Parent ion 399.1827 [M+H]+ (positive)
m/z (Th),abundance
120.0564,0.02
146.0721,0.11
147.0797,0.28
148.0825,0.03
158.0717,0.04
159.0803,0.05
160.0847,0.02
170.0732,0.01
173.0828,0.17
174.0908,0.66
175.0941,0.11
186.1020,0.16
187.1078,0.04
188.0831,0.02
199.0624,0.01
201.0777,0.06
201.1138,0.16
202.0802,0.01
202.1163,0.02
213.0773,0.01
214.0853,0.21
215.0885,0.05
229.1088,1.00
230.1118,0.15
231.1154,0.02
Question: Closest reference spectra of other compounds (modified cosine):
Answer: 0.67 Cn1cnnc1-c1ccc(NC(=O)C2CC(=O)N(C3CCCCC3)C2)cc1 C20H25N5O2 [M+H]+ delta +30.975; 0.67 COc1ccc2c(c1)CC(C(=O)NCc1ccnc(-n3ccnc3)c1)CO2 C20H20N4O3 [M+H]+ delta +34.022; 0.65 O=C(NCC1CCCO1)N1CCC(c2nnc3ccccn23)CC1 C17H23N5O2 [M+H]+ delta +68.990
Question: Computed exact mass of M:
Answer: 398.1743
Question: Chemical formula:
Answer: C24H22N4O2
Question: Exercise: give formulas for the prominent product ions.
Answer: 229.1088 C12H13N4O+; 201.1138 C11H13N4+; 201.0777 C10H9N4O+; 173.0828 C9H9N4+; 146.0721 C8H8N3+
Question: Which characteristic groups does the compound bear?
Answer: amide; benzene ring
Question: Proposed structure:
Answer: CC(Oc1ccc(-c2ccccc2)cc1)C(=O)Nc1cccc(-c2nncn2C)c1
Question: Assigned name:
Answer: 2-{[1,1'-biphenyl]-4-yloxy}-N-[3-(4-methyl-4H-1,2,4-triazol-3-yl)phenyl]propanamide
Question: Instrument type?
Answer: Bruker timsTOF Pro 2
Question: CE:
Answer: 60 eV
Question: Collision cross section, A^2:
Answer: 209.8
